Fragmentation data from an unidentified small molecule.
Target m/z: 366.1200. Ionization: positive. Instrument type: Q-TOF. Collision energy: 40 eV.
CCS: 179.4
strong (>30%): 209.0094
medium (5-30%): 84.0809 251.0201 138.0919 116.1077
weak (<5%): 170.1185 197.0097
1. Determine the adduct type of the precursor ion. [M+H]+
2. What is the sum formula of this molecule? C15H19ClF3N3O2
3. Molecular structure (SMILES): COC1CCCN(C(=O)CCNc2ncc(C(F)(F)F)cc2Cl)C1
